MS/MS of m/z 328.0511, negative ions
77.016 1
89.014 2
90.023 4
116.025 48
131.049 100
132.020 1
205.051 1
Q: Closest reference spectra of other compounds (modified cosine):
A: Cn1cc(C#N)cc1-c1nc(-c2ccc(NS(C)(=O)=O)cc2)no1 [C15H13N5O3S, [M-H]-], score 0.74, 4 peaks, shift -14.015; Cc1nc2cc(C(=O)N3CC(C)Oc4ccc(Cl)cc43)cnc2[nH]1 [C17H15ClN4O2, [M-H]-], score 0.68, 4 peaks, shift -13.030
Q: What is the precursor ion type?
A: [M-H]-
Q: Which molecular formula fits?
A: C14H11N5O3S
Q: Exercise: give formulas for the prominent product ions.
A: 116.025 C6H2N3-; 90.023 C5H2N2-
Q: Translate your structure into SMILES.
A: CS(=O)(=O)Nc1ccc(-c2noc(-c3cc(C#N)c[nH]3)n2)cc1
Q: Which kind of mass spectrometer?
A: Bruker timsTOF Pro 2
Q: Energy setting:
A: 60 eV
Q: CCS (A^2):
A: 180.2
